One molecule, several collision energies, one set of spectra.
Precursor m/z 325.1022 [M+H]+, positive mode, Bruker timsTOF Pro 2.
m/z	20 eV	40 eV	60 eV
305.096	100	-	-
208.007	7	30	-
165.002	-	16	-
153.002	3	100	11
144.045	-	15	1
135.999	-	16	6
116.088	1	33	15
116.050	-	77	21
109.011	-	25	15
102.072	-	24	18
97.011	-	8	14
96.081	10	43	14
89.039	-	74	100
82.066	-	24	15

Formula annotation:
C15H17FN2O3S
Proposed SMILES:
CC1(F)CCCN(S(=O)(=O)c2ccccc2-c2ccno2)C1
Which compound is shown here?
3-fluoro-3-methyl-1-[2-(1,2-oxazol-5-yl)benzenesulfonyl]piperidine
